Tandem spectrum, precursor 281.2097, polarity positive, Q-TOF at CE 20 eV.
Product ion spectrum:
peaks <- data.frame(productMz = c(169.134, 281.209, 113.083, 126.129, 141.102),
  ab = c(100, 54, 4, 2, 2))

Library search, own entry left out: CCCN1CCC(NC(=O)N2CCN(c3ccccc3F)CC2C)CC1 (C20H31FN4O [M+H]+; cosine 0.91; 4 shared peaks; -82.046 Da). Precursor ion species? [M+H]+. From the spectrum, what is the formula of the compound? C13H24N6O. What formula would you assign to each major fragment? 169.134 C9H17N2O+; 113.083 C4H9N4+. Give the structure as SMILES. CCN1CCCCC1CNC(=O)N(C)Cc1nnc[nH]1.
